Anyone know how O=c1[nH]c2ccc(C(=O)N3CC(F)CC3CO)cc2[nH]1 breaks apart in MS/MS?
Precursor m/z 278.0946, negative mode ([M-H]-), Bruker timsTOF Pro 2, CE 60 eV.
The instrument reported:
TALL, >30%: 132.0328 [C7H4N2O-]
MEDIUM, 5-30%: 131.0250 [C7H3N2O-]	158.0355 [C8H4N3O-]
SHORT, <5%: 105.0219	226.0629
